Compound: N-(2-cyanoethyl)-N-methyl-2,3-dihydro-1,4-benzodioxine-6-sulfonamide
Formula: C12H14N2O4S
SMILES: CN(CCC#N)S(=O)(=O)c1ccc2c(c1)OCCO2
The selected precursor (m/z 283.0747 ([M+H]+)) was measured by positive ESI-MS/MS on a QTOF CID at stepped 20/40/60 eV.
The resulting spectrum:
over 30%: [135.0443 [C8H7O2+] 199.0071 [C8H7O4S+] 107.0132 [C6H3O2+]]
5 to 30%: [151.0395 163.0504 79.0183 [C5H3O+] 77.0393 [C6H5+]]
CCS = 168.3
